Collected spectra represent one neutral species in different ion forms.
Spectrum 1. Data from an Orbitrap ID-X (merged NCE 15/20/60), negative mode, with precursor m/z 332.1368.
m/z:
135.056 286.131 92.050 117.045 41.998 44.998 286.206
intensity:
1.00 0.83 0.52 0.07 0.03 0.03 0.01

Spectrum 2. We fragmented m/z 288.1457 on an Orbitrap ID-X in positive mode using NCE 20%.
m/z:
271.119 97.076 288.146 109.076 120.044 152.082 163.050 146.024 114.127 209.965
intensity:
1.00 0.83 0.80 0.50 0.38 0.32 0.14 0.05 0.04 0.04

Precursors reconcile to 287.1386 from 332.1368 as [M+HCOO]-, 287.1384 from 288.1457 as [M+H]+.
{"formula": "C14H17N5O2", "fragments": "from the [M+HCOO]- precursor, 286.131 C14H16N5O2-; 135.056 C7H7N2O-; 117.045 C7H5N2-; 92.050 C6H6N-; 41.998 CNO-", "smiles": "n1(C)nc(C)cc1CNC(=O)Nc1ccc(C(N)=O)cc1"}
